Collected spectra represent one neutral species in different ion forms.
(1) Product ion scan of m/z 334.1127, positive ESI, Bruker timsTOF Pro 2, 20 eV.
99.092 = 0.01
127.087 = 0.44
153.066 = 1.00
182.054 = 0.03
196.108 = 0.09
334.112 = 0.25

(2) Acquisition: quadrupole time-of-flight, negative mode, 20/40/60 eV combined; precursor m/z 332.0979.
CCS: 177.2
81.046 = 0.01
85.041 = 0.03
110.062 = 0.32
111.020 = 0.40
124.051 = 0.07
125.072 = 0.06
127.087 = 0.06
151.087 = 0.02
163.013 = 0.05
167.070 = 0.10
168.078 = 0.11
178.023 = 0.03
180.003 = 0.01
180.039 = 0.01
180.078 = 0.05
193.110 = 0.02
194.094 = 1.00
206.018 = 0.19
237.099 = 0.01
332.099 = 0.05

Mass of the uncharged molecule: 333.1054 from 334.1127 as [M+H]+; 333.1052 from 332.0979 as [M-H]-.
Candidate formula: C12H14F3N5O3. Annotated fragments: from the [M-H]- precursor, 206.018 C6H3F3N3O2-, 194.094 C9H12N3O2-, 168.078 C7H10N3O2-, 111.020 C4H3N2O2-, 110.062 C6H8NO-. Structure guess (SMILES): CC(C)c1cc(NC(=O)NC(C)c2nc(C(F)(F)F)no2)no1.
